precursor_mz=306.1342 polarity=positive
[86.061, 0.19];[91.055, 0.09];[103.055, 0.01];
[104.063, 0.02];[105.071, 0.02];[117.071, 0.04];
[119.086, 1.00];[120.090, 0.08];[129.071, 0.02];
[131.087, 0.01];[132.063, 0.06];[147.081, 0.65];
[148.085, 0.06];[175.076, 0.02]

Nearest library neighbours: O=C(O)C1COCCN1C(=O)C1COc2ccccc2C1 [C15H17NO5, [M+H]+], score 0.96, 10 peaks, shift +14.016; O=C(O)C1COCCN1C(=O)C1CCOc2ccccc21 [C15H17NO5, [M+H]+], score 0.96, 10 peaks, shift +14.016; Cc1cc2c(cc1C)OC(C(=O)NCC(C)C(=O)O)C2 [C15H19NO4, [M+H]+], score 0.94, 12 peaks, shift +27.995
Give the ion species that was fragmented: [M+H]+
Which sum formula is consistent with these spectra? C16H19NO5
Which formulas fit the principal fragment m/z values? 147.081 C10H11O+; 119.086 C9H11+; 117.071 C9H9+; 91.055 C7H7+; 86.061 C4H8NO+
Identify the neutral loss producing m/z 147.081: C6H9NO4
Translate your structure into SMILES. Cc1cc2c(cc1C)OC(C(=O)N1CCOCC1C(=O)O)C2
Exam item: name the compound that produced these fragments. 4-(5,6-dimethyl-2,3-dihydro-1-benzofuran-2-carbonyl)morpholine-3-carboxylic acid
Which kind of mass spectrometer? Bruker timsTOF Pro 2
Which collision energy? 40 eV
CCS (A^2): 171.7
